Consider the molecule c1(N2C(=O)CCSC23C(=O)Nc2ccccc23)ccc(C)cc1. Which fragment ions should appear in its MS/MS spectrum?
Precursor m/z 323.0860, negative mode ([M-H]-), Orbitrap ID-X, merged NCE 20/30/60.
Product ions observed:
<pre>
123.0266/0.24
132.0448/0.05
157.0530/0.07
162.0016/0.41
188.0169/0.11
190.0332/0.28
216.0130/0.12
235.0873/0.10
236.0402/0.06
251.0654/1.00
263.1197/0.06
323.0872/0.52
</pre>
